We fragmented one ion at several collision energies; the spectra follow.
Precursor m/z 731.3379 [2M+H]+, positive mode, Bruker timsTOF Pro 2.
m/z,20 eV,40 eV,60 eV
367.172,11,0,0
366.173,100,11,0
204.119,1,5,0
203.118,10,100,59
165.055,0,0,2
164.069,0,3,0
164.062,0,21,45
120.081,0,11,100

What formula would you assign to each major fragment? 366.173 C20H21FN5O+, 203.118 C12H15N2O+, 164.062 C8H7FN3+. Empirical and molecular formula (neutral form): C20H20FN5O. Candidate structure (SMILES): CC(Nc1ncnc2c(F)cccc12)c1ccc(NC(=O)NC2CC2)cc1.
